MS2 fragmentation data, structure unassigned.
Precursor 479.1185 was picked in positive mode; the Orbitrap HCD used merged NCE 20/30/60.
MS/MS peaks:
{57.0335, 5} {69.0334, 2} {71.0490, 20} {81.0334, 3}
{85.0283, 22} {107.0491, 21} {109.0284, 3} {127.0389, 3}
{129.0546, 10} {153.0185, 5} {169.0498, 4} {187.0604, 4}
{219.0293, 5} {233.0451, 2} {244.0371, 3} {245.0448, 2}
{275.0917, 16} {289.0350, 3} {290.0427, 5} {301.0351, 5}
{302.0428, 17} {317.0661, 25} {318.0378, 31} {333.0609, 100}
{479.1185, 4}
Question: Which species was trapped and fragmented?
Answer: [M+H]+
Question: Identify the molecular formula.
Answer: C22H22O12
Question: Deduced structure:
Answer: COc1c(O)cc(-c2oc3cc(O)cc(O)c3c(=O)c2OC2OC(C)C(O)C(O)C2O)cc1O
Question: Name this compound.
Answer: Mearnsitrin
